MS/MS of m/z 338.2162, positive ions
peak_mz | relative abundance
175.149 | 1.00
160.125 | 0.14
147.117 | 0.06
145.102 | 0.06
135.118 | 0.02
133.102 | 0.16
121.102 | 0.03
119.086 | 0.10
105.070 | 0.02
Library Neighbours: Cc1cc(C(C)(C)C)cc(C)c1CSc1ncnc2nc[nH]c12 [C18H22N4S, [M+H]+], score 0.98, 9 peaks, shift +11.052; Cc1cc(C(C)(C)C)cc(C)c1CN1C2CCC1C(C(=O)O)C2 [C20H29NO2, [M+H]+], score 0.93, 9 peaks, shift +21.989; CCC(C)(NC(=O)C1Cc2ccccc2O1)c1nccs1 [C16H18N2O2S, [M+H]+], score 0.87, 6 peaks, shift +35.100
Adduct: [M+H]+
Formula: C19H31NO2S
Groups: sulfone; tertiary amine; benzene ring
Smiles: Cc1cc(C(C)(C)C)cc(C)c1CN1CCS(=O)(=O)CCC1C
Instrument: Bruker timsTOF Pro 2
Collision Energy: 40 eV
Ccs: 185.1
